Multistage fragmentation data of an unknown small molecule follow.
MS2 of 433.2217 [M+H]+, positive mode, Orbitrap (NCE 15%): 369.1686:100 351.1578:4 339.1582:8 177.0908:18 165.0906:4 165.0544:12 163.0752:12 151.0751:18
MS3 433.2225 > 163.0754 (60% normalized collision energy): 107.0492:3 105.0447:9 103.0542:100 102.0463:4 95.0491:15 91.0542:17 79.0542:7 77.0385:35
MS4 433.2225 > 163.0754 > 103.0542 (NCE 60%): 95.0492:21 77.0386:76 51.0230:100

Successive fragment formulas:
C24H33O7+ -(C14H22O5)-> C10H11O2+ -(C2H4O2)-> C8H7+
FORMULA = C24H32O7
NP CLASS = Shikimates and Phenylpropanoids > Lignans > Dibenzylbutane lignans
NAME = Niranthin
SMILES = COCC(Cc1ccc(OC)c(OC)c1)C(COC)Cc1cc(OC)c2c(c1)OCO2
